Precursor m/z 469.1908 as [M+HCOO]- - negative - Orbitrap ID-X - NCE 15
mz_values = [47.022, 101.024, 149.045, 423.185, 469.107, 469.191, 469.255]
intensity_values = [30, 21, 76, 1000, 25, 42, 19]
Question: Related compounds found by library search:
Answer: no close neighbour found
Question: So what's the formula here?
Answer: C18H32O11
Question: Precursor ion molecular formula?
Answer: C19H33O13-
Question: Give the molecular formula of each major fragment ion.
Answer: 423.185 C18H31O11-, 149.045 C5H9O5-
Question: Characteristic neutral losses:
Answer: CH2O2 (formic acid from the adduct) to 423.185
Question: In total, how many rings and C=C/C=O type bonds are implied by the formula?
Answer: 3
Question: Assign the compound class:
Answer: Fatty Acyls / Fatty acyl glycosides
Question: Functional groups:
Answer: alcohol; glycoside
Question: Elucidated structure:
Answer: C(C)(C)(O)C(C)=CCOC1OC(COC2OCC(O)(CO)C2O)C(O)C(O)C1O
